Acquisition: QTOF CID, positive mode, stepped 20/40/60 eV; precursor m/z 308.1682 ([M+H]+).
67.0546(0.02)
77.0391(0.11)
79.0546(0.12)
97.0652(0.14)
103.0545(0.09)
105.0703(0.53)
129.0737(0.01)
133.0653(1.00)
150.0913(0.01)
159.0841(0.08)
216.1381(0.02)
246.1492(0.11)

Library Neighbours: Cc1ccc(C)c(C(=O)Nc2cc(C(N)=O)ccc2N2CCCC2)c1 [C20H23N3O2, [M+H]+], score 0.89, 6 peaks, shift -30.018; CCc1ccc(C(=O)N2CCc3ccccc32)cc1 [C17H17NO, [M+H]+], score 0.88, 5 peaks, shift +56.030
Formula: C17H25NO2S
Smiles: CCSC1(CNC(=O)c2c(C)cccc2C)CCOCC1
Name: N-{[4-(ethylsulfanyl)oxan-4-yl]methyl}-2,6-dimethylbenzamide
